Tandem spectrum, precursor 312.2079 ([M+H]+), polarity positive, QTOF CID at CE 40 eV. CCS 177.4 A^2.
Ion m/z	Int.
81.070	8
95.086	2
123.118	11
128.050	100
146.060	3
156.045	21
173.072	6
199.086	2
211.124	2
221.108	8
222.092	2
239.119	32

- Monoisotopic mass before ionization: 311.1998
- Which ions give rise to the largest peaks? 239.119 C15H15N2O+, 156.045 C10H6NO+, 128.050 C9H6N+, 123.118 C9H15+, 81.070 C6H9+
- Neutral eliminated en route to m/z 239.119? C4H11N
- Neutral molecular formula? C19H25N3O
- SMILES: CC1(C)CC(NC(=O)c2nccc3ccccc23)CC(C)(C)N1
